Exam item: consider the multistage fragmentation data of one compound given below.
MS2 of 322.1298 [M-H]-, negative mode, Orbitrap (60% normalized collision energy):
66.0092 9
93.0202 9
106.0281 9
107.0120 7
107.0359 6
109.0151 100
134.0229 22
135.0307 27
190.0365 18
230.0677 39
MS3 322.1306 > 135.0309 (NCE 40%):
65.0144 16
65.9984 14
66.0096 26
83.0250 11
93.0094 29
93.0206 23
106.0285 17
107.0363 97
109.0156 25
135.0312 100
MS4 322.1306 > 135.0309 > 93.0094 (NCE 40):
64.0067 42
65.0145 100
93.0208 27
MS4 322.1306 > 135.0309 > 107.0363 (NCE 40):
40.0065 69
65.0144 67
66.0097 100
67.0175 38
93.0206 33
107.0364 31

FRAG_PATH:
C17H16N5O2- -(C12H13NO)-> C5H3N4O- -(CH2N2)-> C4HN2O-
C17H16N5O2- -(C12H13NO)-> C5H3N4O- -(CO)-> C4H3N4-
Empirical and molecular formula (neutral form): C17H17N5O2
What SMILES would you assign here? O=C(c1cc(=O)n2[nH]cnc2n1)N1CCC(Cc2ccccc2)C1
